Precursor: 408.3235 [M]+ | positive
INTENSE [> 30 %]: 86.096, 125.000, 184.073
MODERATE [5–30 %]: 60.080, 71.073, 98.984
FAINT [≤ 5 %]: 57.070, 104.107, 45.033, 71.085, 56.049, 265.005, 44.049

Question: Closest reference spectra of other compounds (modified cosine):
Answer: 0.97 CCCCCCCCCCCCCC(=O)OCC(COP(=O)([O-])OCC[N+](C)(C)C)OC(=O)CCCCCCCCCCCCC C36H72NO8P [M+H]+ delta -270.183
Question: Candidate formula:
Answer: C21H47NO4P+
Question: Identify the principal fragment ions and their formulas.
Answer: 184.073 C5H15NO4P+; 125.000 C2H6O4P+; 98.984 H4O4P+; 86.096 C5H12N+; 71.073 C4H9N+; 60.080 C3H10N+
Question: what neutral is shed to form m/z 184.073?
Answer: C16H32
Question: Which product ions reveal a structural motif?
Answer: 184.073 = phosphocholine head group, 104.107 = choline, 60.080 = protonated trimethylamine, 57.070 = butyl cation
Question: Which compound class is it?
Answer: Organic nitrogen compounds > Organonitrogen compounds > Quaternary ammonium salts
Question: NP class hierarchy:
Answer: Fatty acids / Glycerophospholipids
Question: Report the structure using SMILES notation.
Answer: CCCCCCCCCCCCCCCCOP(=O)(O)OCC[N+](C)(C)C
Question: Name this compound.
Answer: Miltefosine
Question: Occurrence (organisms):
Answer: Xenorhabdus nematophila, Carica papaya
Question: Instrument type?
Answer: Orbitrap ID-X
Question: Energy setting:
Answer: NCE 45
